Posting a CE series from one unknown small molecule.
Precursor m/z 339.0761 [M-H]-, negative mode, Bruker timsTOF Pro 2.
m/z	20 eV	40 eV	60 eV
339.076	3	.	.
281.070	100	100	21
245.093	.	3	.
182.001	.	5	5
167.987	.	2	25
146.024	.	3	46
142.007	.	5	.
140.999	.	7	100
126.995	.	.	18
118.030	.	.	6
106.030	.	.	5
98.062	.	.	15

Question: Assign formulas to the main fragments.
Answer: 281.070 C13H14ClN2O3-, 167.987 C7H3ClNO2-, 146.024 C8H4NO2-, 126.995 C6H4ClO-, 98.062 C5H8NO-
Question: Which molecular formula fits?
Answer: C15H17ClN2O5
Question: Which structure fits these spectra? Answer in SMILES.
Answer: O=C(O)COc1ccc(NC(=O)CN2CCCCC2=O)cc1Cl
Question: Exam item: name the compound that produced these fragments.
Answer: 2-{2-chloro-4-[2-(2-oxopiperidin-1-yl)acetamido]phenoxy}acetic acid
